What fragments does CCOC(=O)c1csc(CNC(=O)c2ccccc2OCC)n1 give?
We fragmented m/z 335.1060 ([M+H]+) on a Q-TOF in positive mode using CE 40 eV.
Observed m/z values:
m/z | 77.0392 | 91.0548 | 93.0339 | 93.0705 | 103.0546 | 121.0288 | 121.0651 | 131.0494 | 149.0603
Int. | 5 | 6 | 8 | 11 | 11 | 100 | 92 | 27 | 38
assignment | C6H5+ | C7H7+ | C6H5O+ | C7H9+ | C8H7+ | C7H5O2+ | C8H9O+ | C9H7O+ | C9H9O2+
